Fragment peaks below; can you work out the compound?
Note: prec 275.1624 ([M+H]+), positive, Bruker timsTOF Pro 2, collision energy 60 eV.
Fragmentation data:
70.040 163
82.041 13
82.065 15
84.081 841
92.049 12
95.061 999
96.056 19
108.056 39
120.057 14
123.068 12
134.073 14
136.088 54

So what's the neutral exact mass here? 274.1542
What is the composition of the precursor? C13H19N6O+
For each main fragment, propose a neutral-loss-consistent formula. 95.061 C5H7N2+, 84.081 C5H10N+, 70.040 C2H4N3+
Fragment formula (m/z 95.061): C5H7N2+
Seeing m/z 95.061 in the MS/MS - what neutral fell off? C8H12N4O
Peaks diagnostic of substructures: 84.081 = tetrahydropyridinium (piperidine type)
Elemental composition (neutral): C13H18N6O
Number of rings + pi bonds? 8
Functional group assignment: amide; piperidine; pyrazole
Tentative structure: Cn1cc(CC(=O)N2CCCCC2c2nc[nH]n2)cn1
